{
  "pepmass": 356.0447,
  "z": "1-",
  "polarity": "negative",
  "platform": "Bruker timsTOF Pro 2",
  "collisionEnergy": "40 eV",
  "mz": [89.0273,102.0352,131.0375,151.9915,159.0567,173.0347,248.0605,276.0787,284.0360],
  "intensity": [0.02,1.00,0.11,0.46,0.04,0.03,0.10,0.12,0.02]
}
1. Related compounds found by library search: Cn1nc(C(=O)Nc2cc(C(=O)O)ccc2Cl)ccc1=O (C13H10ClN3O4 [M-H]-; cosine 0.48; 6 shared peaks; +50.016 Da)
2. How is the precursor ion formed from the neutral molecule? [M-H]-
3. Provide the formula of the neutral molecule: C17H12ClN3O4
4. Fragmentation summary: 276.0787 C16H10N3O2-; 159.0567 C9H7N2O-; 151.9915 C7H3ClNO-
5. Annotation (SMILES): Cn1nc(C(=O)Nc2cc(C(=O)O)ccc2Cl)c2ccccc2c1=O
